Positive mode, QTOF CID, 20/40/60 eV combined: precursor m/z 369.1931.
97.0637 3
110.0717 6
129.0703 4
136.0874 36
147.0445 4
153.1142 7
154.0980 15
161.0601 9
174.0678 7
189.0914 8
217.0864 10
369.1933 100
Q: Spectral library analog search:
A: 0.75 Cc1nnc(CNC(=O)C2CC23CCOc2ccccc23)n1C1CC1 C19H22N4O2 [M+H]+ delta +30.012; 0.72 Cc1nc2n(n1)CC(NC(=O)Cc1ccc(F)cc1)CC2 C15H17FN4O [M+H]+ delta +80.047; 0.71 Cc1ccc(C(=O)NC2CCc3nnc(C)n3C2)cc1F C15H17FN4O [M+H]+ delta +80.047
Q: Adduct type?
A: [M+H]+
Q: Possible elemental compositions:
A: C18H29N2O4P (-1.8 ppm), C10H25FN10O2S (-2.3 ppm), C20H24N4O3 (+2.7 ppm), C12H29ClN8OS (-4.2 ppm), C19H28O7 (+6.3 ppm); 58 CHNOPSFCl formulas within 10 ppm
Q: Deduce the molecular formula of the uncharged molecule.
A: C20H24N4O3
Q: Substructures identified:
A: amide; methoxy; benzene ring
Q: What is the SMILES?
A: Cc1nc2n(n1)CC(NC(=O)C1CC13CCOc1ccc(OC)cc13)CC2
